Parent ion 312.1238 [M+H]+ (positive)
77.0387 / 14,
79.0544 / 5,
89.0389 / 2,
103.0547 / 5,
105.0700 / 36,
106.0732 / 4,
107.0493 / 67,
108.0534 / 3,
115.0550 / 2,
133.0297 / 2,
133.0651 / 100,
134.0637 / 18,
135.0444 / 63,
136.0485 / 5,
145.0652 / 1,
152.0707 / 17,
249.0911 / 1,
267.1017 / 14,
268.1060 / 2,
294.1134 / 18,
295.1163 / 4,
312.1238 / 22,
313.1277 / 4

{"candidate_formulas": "C18H17NO4 (+2.5 ppm), C6H17F4N7OS (+4.4 ppm), C7H18F4N5O2P (+10.0 ppm); 41 CHNOPSFCl formulas within 10 ppm", "formula": "C18H17NO4", "fragments": "294.1134 C18H16NO3+; 267.1017 C17H15O3+; 152.0707 C8H10NO2+; 135.0444 C8H7O2+; 133.0651 C9H9O+; 107.0493 C7H7O+; 105.0700 C8H9+; 77.0387 C6H5+", "neutral_losses": "H2O (water) to 294.1134; CH3NO (formamide (or NH3 + CO)) to 267.1017", "smiles": "O=C(O)c1ccc(CNC(=O)C2CCOc3ccccc32)cc1", "instrument": "Bruker timsTOF Pro 2", "collision_energy": "stepped 20/40/60 eV", "ccs": "177.7"}
